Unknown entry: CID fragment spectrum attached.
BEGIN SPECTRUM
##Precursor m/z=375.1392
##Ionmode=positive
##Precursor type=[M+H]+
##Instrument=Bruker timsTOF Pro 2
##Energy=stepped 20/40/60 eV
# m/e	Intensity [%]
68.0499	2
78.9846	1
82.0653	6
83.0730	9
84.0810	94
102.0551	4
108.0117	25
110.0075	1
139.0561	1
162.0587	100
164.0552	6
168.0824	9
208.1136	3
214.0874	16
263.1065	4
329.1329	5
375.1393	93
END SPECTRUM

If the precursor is [M+H]+, then M = 375.1392 - 1.0073 = 374.1319 Da.
Accurate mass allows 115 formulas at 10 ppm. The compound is C16H23FN2O5S (+2.0 ppm, 6 rings plus double bonds).
Fragments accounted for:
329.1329 C15H22FN2O3S+, loss of formic acid (or H2O + CO) (CH2O2)
214.0874 C10H13FNO3+, loss of C6H11NO2S
168.0824 C9H11FNO+, loss of C7H13NO4S
162.0587 C6H12NO2S+, loss of C10H12FNO3
108.0117 C2H6NO2S+, loss of C14H18FNO3
102.0551 C4H8NO2+, loss of C12H16FNO3S
84.0810 C5H10N+, loss of C11H14FNO5S; tetrahydropyridinium (piperidine type)
83.0730 C5H9N+, loss of C11H15FNO5S
82.0653 C5H8N+, loss of C11H16FNO5S
Explained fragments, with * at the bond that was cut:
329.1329 *CN(CCOc1ccc(F)cc1)C1CCN(S(C)(=O)=O)CC1
214.0874 *N(CCOc1ccc(F)cc1)CC(=O)O
168.0824 *CN(*)CCOc1ccc(F)cc1
162.0587 *C1CCN(S(C)(=O)=O)CC1
The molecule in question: 2-{[2-(4-fluorophenoxy)ethyl](1-methanesulfonylpiperidin-4-yl)amino}acetic acid (C16H23FN2O5S), SMILES CS(=O)(=O)N1CCC(N(CCOc2ccc(F)cc2)CC(=O)O)CC1.
